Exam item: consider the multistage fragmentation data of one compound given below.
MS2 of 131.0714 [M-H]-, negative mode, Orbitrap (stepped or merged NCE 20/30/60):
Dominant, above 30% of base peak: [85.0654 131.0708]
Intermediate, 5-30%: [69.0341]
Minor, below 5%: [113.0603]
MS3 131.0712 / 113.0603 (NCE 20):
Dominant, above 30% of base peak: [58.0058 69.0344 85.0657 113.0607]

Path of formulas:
C6H11O3-, minus H2O gives C6H9O2-
- Which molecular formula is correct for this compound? C6H12O3
- Identified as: (R)-2-Hydroxy-4-methylpentanoic acid
- Resolved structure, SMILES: CC(C)CC(O)C(=O)O
- Has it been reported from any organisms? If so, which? Homo sapiens, Annona muricata
